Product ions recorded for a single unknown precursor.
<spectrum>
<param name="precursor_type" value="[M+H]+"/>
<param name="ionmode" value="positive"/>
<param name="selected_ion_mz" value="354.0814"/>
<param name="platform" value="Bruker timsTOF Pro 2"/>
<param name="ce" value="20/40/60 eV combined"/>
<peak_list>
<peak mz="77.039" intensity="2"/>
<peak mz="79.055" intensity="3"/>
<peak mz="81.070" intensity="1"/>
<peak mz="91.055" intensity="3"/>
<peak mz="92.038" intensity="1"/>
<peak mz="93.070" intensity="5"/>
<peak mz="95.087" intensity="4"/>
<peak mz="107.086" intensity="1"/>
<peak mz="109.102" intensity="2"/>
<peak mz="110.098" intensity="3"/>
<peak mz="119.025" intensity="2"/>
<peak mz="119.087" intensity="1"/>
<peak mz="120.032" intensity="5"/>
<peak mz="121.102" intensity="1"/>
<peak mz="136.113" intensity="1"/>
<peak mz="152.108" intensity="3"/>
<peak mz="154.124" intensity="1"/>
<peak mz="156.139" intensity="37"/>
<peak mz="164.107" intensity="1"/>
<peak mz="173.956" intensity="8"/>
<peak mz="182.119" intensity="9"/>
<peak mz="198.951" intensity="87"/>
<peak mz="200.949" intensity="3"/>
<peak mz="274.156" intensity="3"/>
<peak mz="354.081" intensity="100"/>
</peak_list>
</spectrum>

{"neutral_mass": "353.0739", "fragments": "198.951 C6H4BrN2O+, 182.119 C10H16NO2+, 156.139 C9H18NO+", "formula": "C15H20BrN3O2", "rdbe": "7", "smiles": "O=C(Nc1ccncc1Br)N1CCC(C2CCOCC2)C1"}
